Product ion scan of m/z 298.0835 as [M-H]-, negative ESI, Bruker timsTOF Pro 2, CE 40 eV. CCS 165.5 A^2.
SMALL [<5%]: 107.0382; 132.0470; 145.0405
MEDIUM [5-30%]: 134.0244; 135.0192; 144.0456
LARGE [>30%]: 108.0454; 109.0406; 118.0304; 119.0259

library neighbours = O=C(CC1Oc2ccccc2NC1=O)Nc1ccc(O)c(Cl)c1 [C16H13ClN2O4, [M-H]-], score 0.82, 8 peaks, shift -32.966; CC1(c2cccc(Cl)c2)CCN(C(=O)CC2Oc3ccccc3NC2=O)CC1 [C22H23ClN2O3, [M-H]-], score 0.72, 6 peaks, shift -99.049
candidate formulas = C15H13N3O4 (+0.6 ppm), C9H19Cl2N5O2 (-2.7 ppm), C13H12F3N3O2 (+8.7 ppm); 39 CHNOPSFCl formulas within 10 ppm
formula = C15H13N3O4
precursor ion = C15H12N3O4-
fragments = 134.0244 C7H4NO2-; 119.0259 C6H3N2O-; 118.0304 C7H4NO-; 109.0406 C5H5N2O-; 108.0454 C6H6NO-
groups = amide, lactam, benzene ring, pyridine
smiles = O=C(CC1Oc2ccccc2NC1=O)Nc1cccnc1O
name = N-(2-hydroxypyridin-3-yl)-2-(3-oxo-3,4-dihydro-2H-1,4-benzoxazin-2-yl)acetamide
